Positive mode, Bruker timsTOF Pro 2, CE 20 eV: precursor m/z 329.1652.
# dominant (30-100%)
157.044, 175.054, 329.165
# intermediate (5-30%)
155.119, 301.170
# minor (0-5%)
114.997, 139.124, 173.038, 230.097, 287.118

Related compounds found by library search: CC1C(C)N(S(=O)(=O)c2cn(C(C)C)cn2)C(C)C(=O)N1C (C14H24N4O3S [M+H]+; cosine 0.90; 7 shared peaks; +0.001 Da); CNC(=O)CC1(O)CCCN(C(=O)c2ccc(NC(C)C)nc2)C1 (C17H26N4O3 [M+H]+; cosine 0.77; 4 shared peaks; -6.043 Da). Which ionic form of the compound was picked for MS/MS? [M+H]+. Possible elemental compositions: C14H24N4O3S (+3.1 ppm), C11H22F2N4O5 (+6.4 ppm), C9H22F2N8OS (-8.0 ppm), C15H25N2O4P (+8.3 ppm); 41 CHNOPSFCl formulas within 10 ppm. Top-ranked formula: C14H24N4O3S. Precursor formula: C14H25N4O3S+. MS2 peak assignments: 301.170 C13H25N4O2S+; 157.044 C6H9N2OS+; 155.119 C8H15N2O+. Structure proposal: CC(C)CN1CCN(S(=O)(=O)c2cn(C(C)C)cn2)CC1=O.
